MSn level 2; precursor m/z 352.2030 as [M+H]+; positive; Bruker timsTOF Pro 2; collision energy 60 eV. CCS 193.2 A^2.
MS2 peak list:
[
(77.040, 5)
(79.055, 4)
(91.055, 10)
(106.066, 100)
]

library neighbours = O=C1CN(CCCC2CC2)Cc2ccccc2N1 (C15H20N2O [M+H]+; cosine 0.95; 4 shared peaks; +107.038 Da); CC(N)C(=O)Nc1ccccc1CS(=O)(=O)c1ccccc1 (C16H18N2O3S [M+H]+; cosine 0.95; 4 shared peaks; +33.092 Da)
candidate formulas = C21H25N3O2 (+3.0 ppm), C17H31ClFNO3 (-5.5 ppm), C26H25N (-8.5 ppm), C19H24F3N3 (+9.9 ppm); 32 CHNOPSFCl formulas within 10 ppm
formula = C21H25N3O2
fragments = 106.066 C7H8N+, 91.055 C7H7+, 79.055 C6H7+, 77.040 C6H5+
smiles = O=C(Cc1ccccc1)NCC(=O)Nc1ccc(CN2CCCC2)cc1
